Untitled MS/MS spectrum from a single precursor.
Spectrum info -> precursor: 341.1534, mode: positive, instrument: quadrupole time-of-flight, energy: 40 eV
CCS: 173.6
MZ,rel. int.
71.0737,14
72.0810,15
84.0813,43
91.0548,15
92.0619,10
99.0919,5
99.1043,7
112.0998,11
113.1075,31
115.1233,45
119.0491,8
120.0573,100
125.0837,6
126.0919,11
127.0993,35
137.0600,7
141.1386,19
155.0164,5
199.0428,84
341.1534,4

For [M+H]+ the neutral molecule weighs 341.1534 - 1.0073 = 340.1461.
Considering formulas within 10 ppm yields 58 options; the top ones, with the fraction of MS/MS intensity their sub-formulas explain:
C14H18F2N6O2 +0.6 ppm, 97%
C16H24N2O4S +1.3 ppm, 97%
C17H17FN6O +3.9 ppm, 96%
While C16H24N2O4S and C14H18F2N6O2 explain an equal share of the peaks, the assignment goes to C16H24N2O4S (+1.3 ppm, RDBE 6).
Product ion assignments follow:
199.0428 C9H11O3S+, loss of C7H14N2O
141.1386 C8H17N2+, loss of C8H8O4S
127.0993 C7H13NO+, loss of C9H12NO3S
120.0573 C8H8O+, loss of C8H17N2O3S
115.1233 C6H15N2+, loss of C10H10O4S
113.1075 C6H13N2+, loss of C10H12O4S
84.0813 C5H10N+, loss of C11H15NO4S
Substructures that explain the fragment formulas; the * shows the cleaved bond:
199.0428 *C(C)Oc1ccc(S(C)(=O)=O)cc1
120.0573 *c1ccc(OC(*)C)cc1
115.1233 *N1CCN(CC)CC1
113.1075 *N1CCN(CC)CC1
These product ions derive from CCN1CCN(C(=O)C(C)Oc2ccc(S(C)(=O)=O)cc2)CC1, molecular formula C16H24N2O4S.
